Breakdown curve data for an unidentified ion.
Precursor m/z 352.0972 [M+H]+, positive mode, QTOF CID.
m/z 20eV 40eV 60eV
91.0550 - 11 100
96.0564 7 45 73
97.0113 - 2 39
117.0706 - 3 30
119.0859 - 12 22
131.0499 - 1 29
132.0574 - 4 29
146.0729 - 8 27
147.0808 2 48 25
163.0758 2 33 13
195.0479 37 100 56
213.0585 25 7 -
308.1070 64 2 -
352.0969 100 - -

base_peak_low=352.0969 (C15H18N3O5S+); base_peak_high=91.0550 (C7H7+)
{"fragments": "308.1070 C14H18N3O3S+; 213.0585 C10H13O3S+; 195.0479 C10H11O2S+; 147.0808 C10H11O+; 131.0499 C9H7O+; 119.0859 C9H11+; 117.0706 C9H9+; 97.0113 C5H5S+", "formula": "C15H17N3O5S", "smiles": "Cn1ncc(NS(=O)(=O)c2ccc3c(c2)CC(C)(C)O3)c1C(=O)O", "name": "4-(2,2-dimethyl-2,3-dihydro-1-benzofuran-5-sulfonamido)-1-methyl-1H-pyrazole-5-carboxylic acid"}
